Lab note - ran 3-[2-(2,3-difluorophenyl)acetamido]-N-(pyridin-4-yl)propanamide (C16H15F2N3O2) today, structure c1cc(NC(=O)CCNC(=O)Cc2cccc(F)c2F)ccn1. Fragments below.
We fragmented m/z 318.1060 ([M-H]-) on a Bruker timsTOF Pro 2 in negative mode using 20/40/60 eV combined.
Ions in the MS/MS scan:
MZ|abundance|annotation
93.0459|85|C5H5N2-
127.0367|16|C7H5F2-
147.0564|9|C8H7N2O-
150.0359|11|C8H5FNO-
164.0829|100|C8H10N3O-
190.0619|5|C9H8N3O2-
318.1065|15|C16H14F2N3O2-
CCS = 170.9
